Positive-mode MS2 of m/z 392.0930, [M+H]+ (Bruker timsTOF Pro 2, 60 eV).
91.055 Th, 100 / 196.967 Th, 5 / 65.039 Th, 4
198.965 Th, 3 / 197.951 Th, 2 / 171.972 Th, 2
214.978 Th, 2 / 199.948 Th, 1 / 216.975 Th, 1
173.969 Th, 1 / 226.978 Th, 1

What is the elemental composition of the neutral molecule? C19H19Cl2N3O2. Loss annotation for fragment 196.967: C11H17NO2. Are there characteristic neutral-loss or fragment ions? 91.055 = benzyl/tropylium. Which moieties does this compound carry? alcohol; tertiary amine; benzene ring; pyrimidine; aryl chloride. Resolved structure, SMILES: CN(Cc1ccccc1)CC(O)Cn1cnc2c(Cl)cc(Cl)cc2c1=O. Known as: 3-{3-[benzyl(methyl)amino]-2-hydroxypropyl}-6,8-dichloro-3,4-dihydroquinazolin-4-one.
